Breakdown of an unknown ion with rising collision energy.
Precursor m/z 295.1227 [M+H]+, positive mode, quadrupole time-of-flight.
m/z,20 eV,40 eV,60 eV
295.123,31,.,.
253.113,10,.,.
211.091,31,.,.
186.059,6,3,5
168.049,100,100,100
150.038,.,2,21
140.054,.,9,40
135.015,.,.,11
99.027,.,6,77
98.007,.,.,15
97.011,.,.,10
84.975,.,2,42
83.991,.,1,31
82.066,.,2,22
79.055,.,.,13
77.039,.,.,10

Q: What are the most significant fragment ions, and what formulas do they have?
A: 211.091 C10H15N2OS+, 168.049 C8H10NOS+, 150.038 C8H8NS+, 140.054 C7H10NS+, 135.015 C7H5NS+, 98.007 C4H4NS+, 83.991 C3H2NS+
Q: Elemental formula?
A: C13H18N4O2S
Q: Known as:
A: N-methyl-N-[(5-methyl-1,2,4-oxadiazol-3-yl)methyl]-2-(2-methylpropyl)-1,3-thiazole-4-carboxamide
Q: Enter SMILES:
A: Cc1nc(CN(C)C(=O)c2csc(CC(C)C)n2)no1
